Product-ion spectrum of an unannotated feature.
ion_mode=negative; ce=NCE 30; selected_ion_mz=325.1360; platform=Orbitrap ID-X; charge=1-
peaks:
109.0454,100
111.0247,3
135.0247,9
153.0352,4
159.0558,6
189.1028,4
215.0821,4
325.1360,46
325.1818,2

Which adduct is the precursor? [M-H]-. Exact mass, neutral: 326.1431. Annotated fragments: 159.0558 C9H7N2O-, 135.0247 C8H4FO-, 109.0454 C7H6F-. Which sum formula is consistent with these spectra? C19H19FN2O2. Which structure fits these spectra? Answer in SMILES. C(=O)(Cc1ccc(F)cc1)Nc1ccc(N2CCCCC2=O)cc1.
